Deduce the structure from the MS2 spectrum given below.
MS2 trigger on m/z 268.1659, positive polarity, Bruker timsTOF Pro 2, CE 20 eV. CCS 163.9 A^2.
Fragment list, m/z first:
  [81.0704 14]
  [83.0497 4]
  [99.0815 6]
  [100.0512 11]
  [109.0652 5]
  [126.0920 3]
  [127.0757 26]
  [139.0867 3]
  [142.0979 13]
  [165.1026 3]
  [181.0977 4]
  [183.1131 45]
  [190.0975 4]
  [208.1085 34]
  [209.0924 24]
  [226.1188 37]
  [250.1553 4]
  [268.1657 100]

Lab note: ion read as [M+H]+, so M = 268.1659 - 1.0073 = 267.1586 Da.
Exam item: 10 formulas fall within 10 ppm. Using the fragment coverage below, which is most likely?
C13H21N3O3 +1.2 ppm, 96%
C11H23F2N3S +2.1 ppm, 31%
C8H22ClN7O +4.4 ppm, 65%
C7H22N7O2P +5.1 ppm, 95%
C13H21F4N -8.9 ppm, 7%
Highest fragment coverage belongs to C13H21N3O3, which deviates by +1.2 ppm and has RDBE 5.
Candidate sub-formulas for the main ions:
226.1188 C10H16N3O3+, loss of propene (C3H6)
209.0924 C10H13N2O3+, loss of C3H9N
208.1085 C10H14N3O2+, loss of C3H8O
183.1131 C9H15N2O2+, loss of C4H7NO
142.0979 C6H12N3O+, loss of C7H10O2
100.0512 C3H6N3O+, loss of C10H16O2
99.0815 C6H11O+, loss of C7H11N3O2
83.0497 C5H7O+, loss of C8H15N3O2
81.0704 C6H9+, loss of C7H13N3O3
Fragment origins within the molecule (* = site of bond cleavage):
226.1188 *NC(=O)Cc1noc(C2CCCOCC2)n1
209.0924 *C(=O)Cc1noc(C2CCCOCC2)n1
183.1131 *Cc1noc(C2CCCOCC2)n1
99.0815 *C1CCCOCC1
Annotated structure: 2-[5-(oxepan-4-yl)-1,2,4-oxadiazol-3-yl]-N-(propan-2-yl)acetamide (C13H21N3O3), CC(C)NC(=O)Cc1noc(C2CCCOCC2)n1
